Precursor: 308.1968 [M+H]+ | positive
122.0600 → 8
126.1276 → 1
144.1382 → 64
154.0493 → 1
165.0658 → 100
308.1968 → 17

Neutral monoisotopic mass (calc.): 307.1896
Formulas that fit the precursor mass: C16H25N3O3 (-0.2 ppm), C14H27F2N3S (+0.5 ppm), C9H25N9OS (-2.5 ppm), C11H26ClN7O (+2.6 ppm), C10H26N7O2P (+3.1 ppm); 7 CHNOPSFCl formulas within 5 ppm
Top-ranked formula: C16H25N3O3
Peak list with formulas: 165.0658 C8H9N2O2+; 144.1382 C8H18NO+; 122.0600 C7H8NO+
From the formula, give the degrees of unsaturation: 6
What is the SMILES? COc1ccc(CNC(=O)N2CCC(O)CC(C)(C)C2)nc1
Instrument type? Orbitrap ID-X
Collision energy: NCE 20%
